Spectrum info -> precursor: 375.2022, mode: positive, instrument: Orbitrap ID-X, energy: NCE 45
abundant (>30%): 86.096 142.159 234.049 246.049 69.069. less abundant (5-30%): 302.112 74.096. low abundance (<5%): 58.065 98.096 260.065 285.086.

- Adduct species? [M+H]+
- Molecular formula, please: C20H27FN4S
- Structure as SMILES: CCN(CC)CCCC(C)Nc1c(C#N)c(SC)nc2ccc(F)cc12
